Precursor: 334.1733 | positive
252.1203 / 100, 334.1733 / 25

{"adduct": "[M+H]+", "neutral_mass": "333.1653", "formula": "C18H21F2N3O", "precursor_ion": "C18H22F2N3O+", "smiles": "c1(F)cccc(CCC(=O)N2CCCC2Cn2ccnc2C)c1F", "name": "3-(2,3-difluorophenyl)-1-{2-[(2-methyl-1H-imidazol-1-yl)methyl]pyrrolidin-1-yl}propan-1-one", "instrument": "Bruker timsTOF Pro 2", "collision_energy": "20 eV", "ccs": "168.4"}
